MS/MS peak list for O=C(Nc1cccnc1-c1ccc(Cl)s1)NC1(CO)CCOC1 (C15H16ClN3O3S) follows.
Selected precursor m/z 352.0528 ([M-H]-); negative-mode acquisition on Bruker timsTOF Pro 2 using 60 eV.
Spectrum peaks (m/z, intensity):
172.0104 100; 173.0179 66; 141.0460 41; 81.9762 7
